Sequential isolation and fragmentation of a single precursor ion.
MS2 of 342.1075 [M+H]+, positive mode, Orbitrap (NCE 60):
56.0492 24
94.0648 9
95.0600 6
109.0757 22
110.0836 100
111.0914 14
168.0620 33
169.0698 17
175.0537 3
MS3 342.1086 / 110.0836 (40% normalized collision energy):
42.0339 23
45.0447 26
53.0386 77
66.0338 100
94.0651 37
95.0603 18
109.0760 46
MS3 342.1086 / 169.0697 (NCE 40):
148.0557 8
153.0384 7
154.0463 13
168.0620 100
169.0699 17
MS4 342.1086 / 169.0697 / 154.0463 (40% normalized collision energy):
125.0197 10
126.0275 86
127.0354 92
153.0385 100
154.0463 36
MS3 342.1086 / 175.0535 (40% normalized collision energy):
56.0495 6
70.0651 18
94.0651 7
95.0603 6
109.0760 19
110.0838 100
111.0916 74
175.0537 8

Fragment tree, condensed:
C15H18F2N3O2S+, minus C9H8F2NO2S gives C6H10N2+
C15H18F2N3O2S+, minus C9H7F2N gives C6H11N2O2S+
What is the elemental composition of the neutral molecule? C15H17F2N3O2S. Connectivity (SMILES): Cc1nn(C)c(C)c1S(=O)(=O)N1CCCc2cc(F)c(F)cc21. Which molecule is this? 6,7-difluoro-1-[(1,3,5-trimethyl-1H-pyrazol-4-yl)sulfonyl]-1,2,3,4-tetrahydroquinoline.
